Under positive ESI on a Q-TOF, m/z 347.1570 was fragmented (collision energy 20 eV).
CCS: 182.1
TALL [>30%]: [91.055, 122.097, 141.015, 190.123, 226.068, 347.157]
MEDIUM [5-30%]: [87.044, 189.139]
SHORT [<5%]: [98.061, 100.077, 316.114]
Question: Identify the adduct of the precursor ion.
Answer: [M+H]+
Question: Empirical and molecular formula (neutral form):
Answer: C19H20F2N2O2
Question: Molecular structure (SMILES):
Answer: c1cc(C(=O)NCCCC(=O)N(C)Cc2ccccc2)c(F)cc1F
